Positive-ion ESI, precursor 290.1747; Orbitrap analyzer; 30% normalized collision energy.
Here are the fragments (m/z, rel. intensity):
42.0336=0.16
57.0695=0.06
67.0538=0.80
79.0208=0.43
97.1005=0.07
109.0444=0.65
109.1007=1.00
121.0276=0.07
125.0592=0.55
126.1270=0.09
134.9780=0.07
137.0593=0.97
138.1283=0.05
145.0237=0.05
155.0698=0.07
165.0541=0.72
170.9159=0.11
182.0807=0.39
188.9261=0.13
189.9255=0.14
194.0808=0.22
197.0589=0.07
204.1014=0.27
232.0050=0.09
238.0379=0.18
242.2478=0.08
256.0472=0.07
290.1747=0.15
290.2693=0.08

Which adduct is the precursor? [M+H-H2O]+. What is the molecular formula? C17H25NO4. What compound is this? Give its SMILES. COc1cccc(OCC(=O)NCC(O)C2CCCCC2)c1.
